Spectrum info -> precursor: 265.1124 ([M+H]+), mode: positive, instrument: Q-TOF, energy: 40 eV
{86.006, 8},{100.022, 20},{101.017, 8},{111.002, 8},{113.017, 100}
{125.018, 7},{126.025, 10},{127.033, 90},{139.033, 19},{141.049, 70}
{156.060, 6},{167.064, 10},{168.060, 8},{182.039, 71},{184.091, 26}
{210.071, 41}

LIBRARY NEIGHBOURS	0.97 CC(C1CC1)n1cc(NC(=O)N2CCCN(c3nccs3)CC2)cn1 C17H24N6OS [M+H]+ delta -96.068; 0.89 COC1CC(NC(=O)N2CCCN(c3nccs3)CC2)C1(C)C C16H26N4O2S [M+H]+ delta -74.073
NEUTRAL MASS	264.1045
FORMULA	C12H16N4OS
SMILES	C#CCNC(=O)N1CCCN(c2nccs2)CC1
